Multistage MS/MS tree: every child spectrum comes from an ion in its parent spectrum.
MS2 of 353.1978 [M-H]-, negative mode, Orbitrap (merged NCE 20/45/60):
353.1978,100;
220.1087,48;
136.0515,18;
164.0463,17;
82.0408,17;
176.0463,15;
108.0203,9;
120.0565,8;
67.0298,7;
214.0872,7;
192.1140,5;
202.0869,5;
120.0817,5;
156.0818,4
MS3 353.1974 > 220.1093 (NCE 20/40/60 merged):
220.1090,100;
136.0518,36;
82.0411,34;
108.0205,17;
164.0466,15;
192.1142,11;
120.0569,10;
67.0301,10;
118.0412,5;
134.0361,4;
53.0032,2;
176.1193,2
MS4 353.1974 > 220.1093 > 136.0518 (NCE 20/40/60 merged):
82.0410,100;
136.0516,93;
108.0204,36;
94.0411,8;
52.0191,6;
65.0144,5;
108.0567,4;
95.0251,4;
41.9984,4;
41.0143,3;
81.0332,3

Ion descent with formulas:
C20H25N4O2- -(C9H11N)-> C11H14N3O2- -(C5H8O)-> C6H6N3O-
Q: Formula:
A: C20H26N4O2
Q: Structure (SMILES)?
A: Cc1cccc(N2CC(C(=O)Nc3ccnn3C(C)(C)C)CC2=O)c1C
